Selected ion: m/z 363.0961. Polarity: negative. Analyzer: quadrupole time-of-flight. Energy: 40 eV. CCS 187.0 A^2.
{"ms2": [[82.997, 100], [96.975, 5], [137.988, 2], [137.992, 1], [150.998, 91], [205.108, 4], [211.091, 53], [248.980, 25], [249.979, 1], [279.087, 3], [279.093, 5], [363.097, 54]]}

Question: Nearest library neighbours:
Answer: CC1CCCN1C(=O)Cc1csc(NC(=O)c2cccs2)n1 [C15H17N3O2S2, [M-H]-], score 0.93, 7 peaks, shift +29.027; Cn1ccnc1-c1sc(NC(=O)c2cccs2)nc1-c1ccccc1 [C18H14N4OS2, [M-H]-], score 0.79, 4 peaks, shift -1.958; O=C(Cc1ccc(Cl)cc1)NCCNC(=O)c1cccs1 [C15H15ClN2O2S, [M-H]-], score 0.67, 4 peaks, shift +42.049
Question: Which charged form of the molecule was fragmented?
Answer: [M-H]-
Question: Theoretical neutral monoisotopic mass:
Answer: 364.1028
Question: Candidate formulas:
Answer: C9H22Cl2N6O5 (+1.4 ppm), C16H20N4O2S2 (+1.7 ppm), C15H24O6S2 (+5.3 ppm), C12H26ClFN2O3S2 (-6.5 ppm); 130 CHNOPSFCl formulas within 10 ppm
Question: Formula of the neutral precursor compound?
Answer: C16H20N4O2S2
Question: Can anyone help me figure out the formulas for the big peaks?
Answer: 279.093 C12H15N4O2S-, 248.980 C10H5N2O2S2-, 150.998 C6H3N2OS-, 82.997 C4H3S-
Question: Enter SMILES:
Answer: CCN1CCN(C(=O)Cc2csc(NC(=O)c3cccs3)n2)CC1
